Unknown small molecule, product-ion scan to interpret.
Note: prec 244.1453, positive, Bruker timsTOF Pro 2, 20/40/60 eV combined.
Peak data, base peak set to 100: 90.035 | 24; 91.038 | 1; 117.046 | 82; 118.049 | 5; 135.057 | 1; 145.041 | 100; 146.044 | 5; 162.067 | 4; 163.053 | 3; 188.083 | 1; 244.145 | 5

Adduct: [M+H]+
Neutral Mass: 243.1372
Precursor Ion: C14H18N3O+
Fragments: 145.041 C8H5N2O+, 117.046 C7H5N2+, 90.035 C6H4N+
Formula: C14H17N3O
Rdbe: 8
Groups: amide, pyrimidine
Smiles: CC1(C)CC1(C)NC(=O)c1cc2cccn2cn1
Name: N-(1,2,2-trimethylcyclopropyl)pyrrolo[1,2-c]pyrimidine-3-carboxamide
